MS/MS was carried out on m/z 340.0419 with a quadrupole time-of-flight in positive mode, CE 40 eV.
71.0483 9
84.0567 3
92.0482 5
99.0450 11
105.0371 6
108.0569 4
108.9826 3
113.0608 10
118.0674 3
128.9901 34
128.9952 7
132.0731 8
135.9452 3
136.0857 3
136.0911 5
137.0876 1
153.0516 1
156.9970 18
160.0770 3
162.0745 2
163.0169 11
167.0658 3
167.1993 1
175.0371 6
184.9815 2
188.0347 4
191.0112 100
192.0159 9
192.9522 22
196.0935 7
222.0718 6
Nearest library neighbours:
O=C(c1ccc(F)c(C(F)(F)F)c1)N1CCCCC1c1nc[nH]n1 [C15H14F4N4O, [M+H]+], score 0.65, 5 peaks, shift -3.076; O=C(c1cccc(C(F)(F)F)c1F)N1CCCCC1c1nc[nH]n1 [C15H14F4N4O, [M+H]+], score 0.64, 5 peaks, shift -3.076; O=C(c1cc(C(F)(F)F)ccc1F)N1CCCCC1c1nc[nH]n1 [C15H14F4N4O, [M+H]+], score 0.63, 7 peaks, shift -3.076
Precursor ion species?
[M+H]+
Formula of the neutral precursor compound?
C12H15ClFNO5S
Predicted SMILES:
COC(=O)C(O)C(C)(C)NS(=O)(=O)c1cccc(Cl)c1F
